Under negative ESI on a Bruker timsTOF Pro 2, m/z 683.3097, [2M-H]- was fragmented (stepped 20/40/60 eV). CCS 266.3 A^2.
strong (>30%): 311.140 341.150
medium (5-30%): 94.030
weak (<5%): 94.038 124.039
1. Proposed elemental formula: C19H22N2O4
2. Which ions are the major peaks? 341.150 C19H21N2O4-, 311.140 C18H19N2O3-, 94.030 C5H4NO-
3. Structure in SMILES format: COc1cc(=O)[nH]cc1C(=O)N1CCCC(CO)(c2ccccc2)C1
4. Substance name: 5-[3-(hydroxymethyl)-3-phenylpiperidine-1-carbonyl]-4-methoxy-1,2-dihydropyridin-2-one
